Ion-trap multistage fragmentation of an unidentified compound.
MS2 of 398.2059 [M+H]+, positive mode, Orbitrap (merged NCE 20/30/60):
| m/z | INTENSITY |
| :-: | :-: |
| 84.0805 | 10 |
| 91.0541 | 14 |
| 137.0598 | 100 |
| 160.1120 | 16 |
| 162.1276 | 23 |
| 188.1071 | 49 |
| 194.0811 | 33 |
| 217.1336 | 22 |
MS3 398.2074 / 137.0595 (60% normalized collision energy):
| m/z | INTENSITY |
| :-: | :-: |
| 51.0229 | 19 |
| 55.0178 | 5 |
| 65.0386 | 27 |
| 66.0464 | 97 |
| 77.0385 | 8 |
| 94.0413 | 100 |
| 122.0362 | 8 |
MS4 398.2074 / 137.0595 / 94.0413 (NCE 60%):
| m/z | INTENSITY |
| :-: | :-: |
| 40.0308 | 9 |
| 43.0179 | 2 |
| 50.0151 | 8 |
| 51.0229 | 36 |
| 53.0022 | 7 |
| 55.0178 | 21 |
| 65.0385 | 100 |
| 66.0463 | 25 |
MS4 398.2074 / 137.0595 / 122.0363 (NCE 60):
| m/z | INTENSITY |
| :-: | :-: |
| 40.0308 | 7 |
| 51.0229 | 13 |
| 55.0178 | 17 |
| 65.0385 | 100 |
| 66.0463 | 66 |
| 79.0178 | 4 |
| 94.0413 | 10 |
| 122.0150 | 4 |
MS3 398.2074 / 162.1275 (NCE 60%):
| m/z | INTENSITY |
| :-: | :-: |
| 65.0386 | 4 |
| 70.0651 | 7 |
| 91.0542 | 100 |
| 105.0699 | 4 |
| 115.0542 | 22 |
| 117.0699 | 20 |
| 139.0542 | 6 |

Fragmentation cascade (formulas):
C22H28N3O4+, minus C14H19N3O2 gives C8H9O2+, minus C2H3O gives C6H6O+
C22H28N3O4+, minus C14H19N3O2 gives C8H9O2+, minus CH3 gives C7H6O2+
C22H28N3O4+, minus C11H12N2O4 gives C11H16N+
Q: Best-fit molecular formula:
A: C22H27N3O4
Q: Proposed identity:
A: 2-benzyl-N-{[4-(carbamoylmethoxy)-3-methoxyphenyl]methyl}pyrrolidine-1-carboxamide
Q: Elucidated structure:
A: COc1cc(CNC(=O)N2CCCC2Cc2ccccc2)ccc1OCC(N)=O
